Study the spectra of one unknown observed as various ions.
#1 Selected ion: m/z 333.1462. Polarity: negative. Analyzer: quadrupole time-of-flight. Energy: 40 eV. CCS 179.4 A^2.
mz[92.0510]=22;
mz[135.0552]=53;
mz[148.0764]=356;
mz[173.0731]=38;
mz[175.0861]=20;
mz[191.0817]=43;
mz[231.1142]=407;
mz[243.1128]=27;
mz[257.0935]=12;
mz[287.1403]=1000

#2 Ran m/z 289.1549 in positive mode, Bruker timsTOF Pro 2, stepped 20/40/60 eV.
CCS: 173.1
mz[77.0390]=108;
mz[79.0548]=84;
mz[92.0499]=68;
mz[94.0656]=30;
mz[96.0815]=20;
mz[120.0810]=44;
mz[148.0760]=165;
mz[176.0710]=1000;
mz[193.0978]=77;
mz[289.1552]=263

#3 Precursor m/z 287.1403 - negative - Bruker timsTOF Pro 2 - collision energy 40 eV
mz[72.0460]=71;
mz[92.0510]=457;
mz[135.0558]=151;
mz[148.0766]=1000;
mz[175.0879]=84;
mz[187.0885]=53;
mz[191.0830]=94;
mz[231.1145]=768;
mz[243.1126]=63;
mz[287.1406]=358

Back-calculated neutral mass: 288.1480 from 333.1462 as [M+HCOO]-; 288.1476 from 289.1549 as [M+H]+; 288.1476 from 287.1403 as [M-H]-.
{"formula": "C16H20N2O3", "fragments": "from the [M-H]- precursor, 231.1145 C13H15N2O2-; 191.0830 C10H11N2O2-; 148.0766 C9H10NO-; 135.0558 C7H7N2O-; 92.0510 C6H6N-", "name": "N-{7-oxabicyclo[2.2.1]heptan-2-yl}-3-propanamidobenzamide", "smiles": "CCC(=O)Nc1cccc(C(=O)NC2CC3CCC2O3)c1"}
